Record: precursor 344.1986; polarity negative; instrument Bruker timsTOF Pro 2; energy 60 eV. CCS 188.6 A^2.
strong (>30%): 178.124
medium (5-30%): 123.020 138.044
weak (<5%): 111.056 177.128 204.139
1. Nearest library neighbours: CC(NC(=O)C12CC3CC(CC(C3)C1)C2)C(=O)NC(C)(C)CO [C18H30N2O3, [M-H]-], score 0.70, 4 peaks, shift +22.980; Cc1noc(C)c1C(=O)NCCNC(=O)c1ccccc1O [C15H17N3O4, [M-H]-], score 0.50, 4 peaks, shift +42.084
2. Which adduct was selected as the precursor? [M-H]-
3. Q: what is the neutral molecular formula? C19H27N3O3
4. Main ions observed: 204.139 C13H18NO-, 178.124 C11H16NO-, 177.128 C12H17O-, 138.044 C6H6N2O2-, 123.020 C5H3N2O2-
5. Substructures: amide
6. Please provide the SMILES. Cc1noc(C)c1NC(=O)CCNC(=O)C12CC3CC(CC(C3)C1)C2
